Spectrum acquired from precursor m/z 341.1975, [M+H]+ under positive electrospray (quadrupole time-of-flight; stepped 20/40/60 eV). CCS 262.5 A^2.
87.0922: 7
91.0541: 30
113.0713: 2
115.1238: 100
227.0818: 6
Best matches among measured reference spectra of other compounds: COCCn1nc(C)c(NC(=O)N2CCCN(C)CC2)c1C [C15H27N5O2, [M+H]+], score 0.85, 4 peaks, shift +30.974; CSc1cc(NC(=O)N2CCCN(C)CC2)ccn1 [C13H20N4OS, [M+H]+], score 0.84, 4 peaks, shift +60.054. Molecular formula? C19H24N4O2. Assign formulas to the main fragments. 115.1238 C6H15N2+, 91.0541 C7H7+, 87.0922 C4H11N2+. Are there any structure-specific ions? 91.0541 = benzyl/tropylium. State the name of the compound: N-[2-(benzyloxy)pyridin-4-yl]-4-methyl-1,4-diazepane-1-carboxamide. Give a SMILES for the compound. CN1CCCN(C(=O)Nc2ccnc(OCc3ccccc3)c2)CC1.
